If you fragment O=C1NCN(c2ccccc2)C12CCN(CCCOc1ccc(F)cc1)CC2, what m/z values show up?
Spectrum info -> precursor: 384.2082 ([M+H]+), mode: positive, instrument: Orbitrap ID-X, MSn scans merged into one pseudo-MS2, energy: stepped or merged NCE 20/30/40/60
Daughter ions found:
ProductMz|Intensity|label
44.0132|522|CH2NO+
44.0496|101|C2H6N+
51.0230|57|C4H3+
53.0386|61|C4H5+
55.0543|202|C4H7+
70.0651|97|C4H8N+
83.0491|45|C5H7O+
95.0492|57|C6H7O+
98.0600|1000|C5H8NO+
106.0651|174|C7H8N+
110.0600|235|C6H8NO+
138.0914|271|C8H12NO+
141.1023|152|C7H13N2O+
250.1241|52|C14H17FNO2+
279.1509|242|C15H20FN2O2+
384.2085|120|C22H27FN3O2+
